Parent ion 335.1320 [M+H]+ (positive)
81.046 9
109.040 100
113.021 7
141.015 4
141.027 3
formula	C16H16F2N4O2
fragments	141.015 C7H3F2O+, 113.021 C6H3F2+
smiles	Cn1cnc(C(=O)N2CCN(C(=O)c3ccc(F)c(F)c3)CC2)c1
name	1-(3,4-difluorobenzoyl)-4-(1-methyl-1H-imidazole-4-carbonyl)piperazine
instrument	Bruker timsTOF Pro 2
collision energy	60 eV
ccs	174.9
